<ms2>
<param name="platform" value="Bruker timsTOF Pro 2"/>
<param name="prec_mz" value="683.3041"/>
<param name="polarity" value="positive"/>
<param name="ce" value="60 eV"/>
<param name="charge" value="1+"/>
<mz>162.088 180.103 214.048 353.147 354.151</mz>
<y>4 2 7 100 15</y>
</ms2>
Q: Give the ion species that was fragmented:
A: [2M+Na]+
Q: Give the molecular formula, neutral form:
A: C18H22N2O4
Q: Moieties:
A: carboxylic acid; amide; lactam; benzene ring; piperidine
Q: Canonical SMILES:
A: O=C(O)CCC1CCCCN1C(=O)CN1Cc2ccccc2C1=O
Q: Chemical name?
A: 3-{1-[2-(1-oxo-2,3-dihydro-1H-isoindol-2-yl)acetyl]piperidin-2-yl}propanoic acid
